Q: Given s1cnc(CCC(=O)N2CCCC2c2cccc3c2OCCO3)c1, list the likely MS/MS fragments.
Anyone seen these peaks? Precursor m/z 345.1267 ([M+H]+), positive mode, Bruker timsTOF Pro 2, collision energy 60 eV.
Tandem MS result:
70.9956 (0.02)
85.0113 (0.21)
98.0065 (0.21)
112.0222 (1.00)
115.0547 (0.03)
117.0704 (0.03)
118.0419 (0.02)
140.0169 (0.21)
174.0681 (0.04)
189.0913 (0.03)
Collision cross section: 180.1
